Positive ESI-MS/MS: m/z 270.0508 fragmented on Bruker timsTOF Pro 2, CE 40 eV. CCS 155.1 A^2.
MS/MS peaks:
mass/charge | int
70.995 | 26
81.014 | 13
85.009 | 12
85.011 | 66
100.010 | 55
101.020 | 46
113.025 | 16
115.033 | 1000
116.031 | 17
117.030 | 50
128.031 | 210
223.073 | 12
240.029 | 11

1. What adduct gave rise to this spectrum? [M+H]+
2. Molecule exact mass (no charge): 269.0434
3. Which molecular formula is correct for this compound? C11H9F2N3OS
4. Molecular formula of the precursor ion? C11H10F2N3OS+
5. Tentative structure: CCc1nnsc1C(=O)Nc1ccc(F)c(F)c1
6. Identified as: N-(3,4-difluorophenyl)-4-ethyl-1,2,3-thiadiazole-5-carboxamide
